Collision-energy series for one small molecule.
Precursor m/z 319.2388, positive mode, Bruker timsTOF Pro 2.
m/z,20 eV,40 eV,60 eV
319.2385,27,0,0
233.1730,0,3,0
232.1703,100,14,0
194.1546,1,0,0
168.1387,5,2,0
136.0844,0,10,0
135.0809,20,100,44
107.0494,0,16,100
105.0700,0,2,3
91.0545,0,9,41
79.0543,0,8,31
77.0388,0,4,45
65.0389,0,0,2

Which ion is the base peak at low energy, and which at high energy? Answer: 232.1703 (C15H22NO+) and 107.0494 (C7H7O+), respectively.
{"adduct": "[M+H]+", "fragments": "232.1703 C15H22NO+, 135.0809 C9H11O+, 107.0494 C7H7O+, 91.0545 C7H7+, 79.0543 C6H7+, 77.0388 C6H5+", "formula": "C19H30N2O2", "smiles": "C1CCCCC1(NCc1cccc(OCC)c1)C(=O)NCCC"}
